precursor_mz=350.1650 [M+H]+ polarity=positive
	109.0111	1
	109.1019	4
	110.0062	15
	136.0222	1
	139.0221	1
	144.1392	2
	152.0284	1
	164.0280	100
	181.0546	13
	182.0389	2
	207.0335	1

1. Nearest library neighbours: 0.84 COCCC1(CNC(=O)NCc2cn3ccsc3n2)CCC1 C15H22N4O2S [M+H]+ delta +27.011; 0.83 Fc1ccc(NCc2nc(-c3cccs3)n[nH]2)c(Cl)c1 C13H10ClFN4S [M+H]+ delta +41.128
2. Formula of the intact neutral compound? C16H23N5O2S
3. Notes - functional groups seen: alcohol, urea, thiophene
4. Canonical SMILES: O=C(NCc1nc(-c2cccs2)n[nH]1)NC(CO)C1CCCCC1
5. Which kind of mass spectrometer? Bruker timsTOF Pro 2
6. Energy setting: 40 eV
7. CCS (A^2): 189.8
